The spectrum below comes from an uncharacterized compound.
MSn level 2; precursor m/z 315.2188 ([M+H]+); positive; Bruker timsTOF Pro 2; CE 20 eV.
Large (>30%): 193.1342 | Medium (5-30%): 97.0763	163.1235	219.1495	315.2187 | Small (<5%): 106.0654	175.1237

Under [M+H]+, neutral M equals 315.2188 - 1.0073 = 314.2115 Da.
A 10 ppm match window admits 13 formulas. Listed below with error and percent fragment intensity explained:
C15H27FN4O2 -0.9 ppm, 91%
C16H31N2O2P -2.5 ppm, 91%
C18H26N4O +2.7 ppm, 100%
Most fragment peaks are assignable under C18H26N4O, so it is kept (+2.7 ppm, RDBE 8).
Main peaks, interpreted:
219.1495 C13H19N2O+, loss of C5H8N2
193.1342 C11H17N2O+, loss of C7H10N2
163.1235 C10H15N2+, loss of C8H12N2O
97.0763 C5H9N2+, loss of C13H18N2O
Putative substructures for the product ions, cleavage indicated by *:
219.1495 *C(NCc1cnccc1C)C1CCOCC1
193.1342 *C(c1nccn1CC)C1CCOCC1
97.0763 *c1nccn1CC
Annotated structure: [(1-ethyl-1H-imidazol-2-yl)(oxan-4-yl)methyl][(4-methylpyridin-3-yl)methyl]amine (C18H26N4O), C1(C(NCc2cnccc2C)c2nccn2CC)CCOCC1
